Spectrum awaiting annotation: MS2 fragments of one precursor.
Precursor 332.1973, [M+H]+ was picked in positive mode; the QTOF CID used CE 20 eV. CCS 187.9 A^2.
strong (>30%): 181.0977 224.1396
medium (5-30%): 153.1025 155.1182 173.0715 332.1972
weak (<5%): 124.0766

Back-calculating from [M+H]+, 332.1973 - 1.0073 yields a neutral mass of 331.1900 Da.
There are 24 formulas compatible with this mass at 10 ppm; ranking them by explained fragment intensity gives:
C18H25N3O3 +1.3 ppm, 98%
C15H26FN3O4 -2.1 ppm, 97%
C12H26N7O2P +4.4 ppm, 97%
C11H22FN9O2 +6.0 ppm, 97%
C11H25N9OS -0.8 ppm, 94%
Best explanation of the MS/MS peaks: C18H25N3O3 (+1.3 ppm, RDBE 8).
Peak-by-peak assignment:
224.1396 C11H18N3O2+, loss of C7H8O
181.0977 C9H13N2O2+, loss of C9H13NO
173.0715 C10H9N2O+, loss of C8H17NO2
155.1182 C8H15N2O+, loss of C10H11NO2
153.1025 C8H13N2O+, loss of C10H13NO2
The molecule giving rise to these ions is Cc1cccc(OCCNC(=O)N2CCCC3C(=O)N(C)CC32)c1 (C18H25N3O3).
